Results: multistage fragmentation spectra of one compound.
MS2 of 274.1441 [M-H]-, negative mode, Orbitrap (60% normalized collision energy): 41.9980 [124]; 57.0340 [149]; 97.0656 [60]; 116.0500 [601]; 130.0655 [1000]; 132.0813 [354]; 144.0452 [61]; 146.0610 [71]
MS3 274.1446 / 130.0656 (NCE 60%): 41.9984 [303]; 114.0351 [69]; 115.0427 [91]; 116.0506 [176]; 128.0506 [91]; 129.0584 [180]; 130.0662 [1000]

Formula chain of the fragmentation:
C16H20NO3-, minus C7H12O3 gives C9H8N-
Q: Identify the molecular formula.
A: C16H21NO3
Q: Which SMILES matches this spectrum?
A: C1C(CC(=O)O)c2ccccc2N1C(=O)CC(C)(C)C
